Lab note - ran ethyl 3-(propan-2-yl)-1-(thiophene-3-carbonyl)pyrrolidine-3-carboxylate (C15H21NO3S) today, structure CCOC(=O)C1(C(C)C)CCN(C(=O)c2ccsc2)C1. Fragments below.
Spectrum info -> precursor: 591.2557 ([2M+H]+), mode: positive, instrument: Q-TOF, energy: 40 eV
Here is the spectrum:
**+++ [over 30%]** 222.0956 [C12H16NOS+], 296.1320 [C15H22NO3S+]
**++ [5 to 30%]** 110.9903 [C5H3OS+]
**+ [up to 5%]** 250.0899 [C13H16NO2S+]
